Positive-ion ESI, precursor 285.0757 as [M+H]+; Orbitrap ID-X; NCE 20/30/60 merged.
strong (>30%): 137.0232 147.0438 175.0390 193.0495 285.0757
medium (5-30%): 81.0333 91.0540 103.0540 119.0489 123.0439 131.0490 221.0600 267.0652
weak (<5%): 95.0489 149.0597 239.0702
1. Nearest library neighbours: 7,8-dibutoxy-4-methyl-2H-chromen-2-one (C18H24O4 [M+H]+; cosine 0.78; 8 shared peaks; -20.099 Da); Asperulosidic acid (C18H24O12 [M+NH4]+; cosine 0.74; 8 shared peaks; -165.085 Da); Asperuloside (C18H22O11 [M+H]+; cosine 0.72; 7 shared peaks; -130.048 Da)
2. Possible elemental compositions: C16H12O5 (-0.2 ppm), C11H15F3O3S (-3.4 ppm), C9H15ClF2N4S (+3.6 ppm); 23 CHNOPSFCl formulas within 5 ppm
3. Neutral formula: C16H12O5
4. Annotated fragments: 193.0495 C10H9O4+, 175.0390 C10H7O3+, 147.0438 C9H7O2+, 137.0232 C7H5O3+, 103.0540 C8H7+
5. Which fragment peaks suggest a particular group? 147.0438 = coumaroyl acylium; 91.0540 = benzyl/tropylium
6. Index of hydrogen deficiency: 11
7. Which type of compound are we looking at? Phenylpropanoids and polyketides / Homoisoflavonoids
8. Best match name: Sappanone a
9. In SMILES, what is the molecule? O=C1C(=Cc2ccc(O)c(O)c2)COc2cc(O)ccc21
